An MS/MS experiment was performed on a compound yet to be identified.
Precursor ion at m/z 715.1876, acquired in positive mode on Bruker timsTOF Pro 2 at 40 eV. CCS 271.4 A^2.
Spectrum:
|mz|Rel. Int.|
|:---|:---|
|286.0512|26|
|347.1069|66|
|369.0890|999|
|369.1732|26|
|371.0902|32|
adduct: [2M+Na]+
formula: C17H18N2O4S
rdbe: 10
smiles: CC(C)Oc1ccc(-c2nc(C(=O)NC3(C(=O)O)CC3)cs2)cc1
